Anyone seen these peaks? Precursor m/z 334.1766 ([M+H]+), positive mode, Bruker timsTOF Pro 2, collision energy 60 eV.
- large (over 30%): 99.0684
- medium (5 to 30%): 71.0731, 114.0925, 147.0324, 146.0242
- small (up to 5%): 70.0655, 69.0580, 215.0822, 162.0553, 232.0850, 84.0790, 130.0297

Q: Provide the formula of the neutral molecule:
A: C17H23N3O4
Q: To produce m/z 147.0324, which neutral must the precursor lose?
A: C9H19N2O2
Q: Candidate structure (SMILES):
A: COc1cc(C#N)ccc1OCC(=O)N(C)CCN1CCOCC1
